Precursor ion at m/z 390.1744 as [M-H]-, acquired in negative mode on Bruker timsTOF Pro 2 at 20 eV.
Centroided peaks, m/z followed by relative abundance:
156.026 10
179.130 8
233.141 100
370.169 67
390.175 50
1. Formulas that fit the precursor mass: C19H23F2N5O2 (-0.8 ppm), C16H27ClF5N3 (+0.8 ppm), C11H28ClF2N9S (-7.2 ppm), C15H27FN5O4P (+8.2 ppm); 77 CHNOPSFCl formulas within 10 ppm
2. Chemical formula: C19H23F2N5O2
3. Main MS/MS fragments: 370.169 C19H21FN5O2-, 233.141 C12H17N4O-, 179.130 C9H15N4-, 156.026 C7H4F2NO-
4. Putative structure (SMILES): CCc1nc(C2CCN(C(=O)CCNC(=O)c3ccc(F)cc3F)CC2)n[nH]1
